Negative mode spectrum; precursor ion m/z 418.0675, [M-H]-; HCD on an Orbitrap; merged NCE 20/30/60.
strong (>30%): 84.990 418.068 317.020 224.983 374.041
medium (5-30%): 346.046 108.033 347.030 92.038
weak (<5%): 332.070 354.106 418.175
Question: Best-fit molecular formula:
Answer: C16H16F3N3O5S
Question: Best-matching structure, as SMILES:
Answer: CC(O)CNC(=O)c1ncc(S(=O)(=O)c2ccc(OC(F)(F)F)cc2)cc1N
